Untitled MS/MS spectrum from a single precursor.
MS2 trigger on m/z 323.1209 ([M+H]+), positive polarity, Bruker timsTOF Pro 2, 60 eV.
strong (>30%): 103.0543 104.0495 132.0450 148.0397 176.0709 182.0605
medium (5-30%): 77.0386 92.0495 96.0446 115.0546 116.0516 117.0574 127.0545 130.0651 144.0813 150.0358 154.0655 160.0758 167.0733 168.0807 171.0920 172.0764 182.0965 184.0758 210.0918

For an [M+H]+ ion, the uncharged species has mass 323.1209 - 1.0073 = 322.1136 Da.
Accurate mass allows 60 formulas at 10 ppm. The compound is C16H16F2N2O3 (+2.2 ppm, 9 rings plus double bonds).
Peak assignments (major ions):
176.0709 C10H10NO2+, loss of C6H7F2NO
160.0758 C10H10NO+, loss of C6H7F2NO2
148.0397 C8H6NO2+, loss of C8H11F2NO
144.0813 C10H10N+, loss of C6H7F2NO3
130.0651 C9H8N+, loss of C7H9F2NO3
115.0546 C9H7+, loss of C7H10F2N2O3
103.0543 C8H7+, loss of C8H10F2N2O3
96.0446 C5H6NO+, loss of C11H11F2NO2
77.0386 C6H5+, loss of C10H12F2N2O3; phenyl
Putative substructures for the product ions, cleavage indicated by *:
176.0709 *Oc1cccc2c1N(C(*)=O)CCC2
160.0758 *C(=O)N1CCCc2cccc(*)c21
130.0651 *c1cccc2c1N(*)CCC2
96.0446 *c1ocnc1CC
We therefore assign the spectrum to CCc1ncoc1C(=O)N1CCCc2cccc(OC(F)F)c21, a compound of formula C16H16F2N2O3.
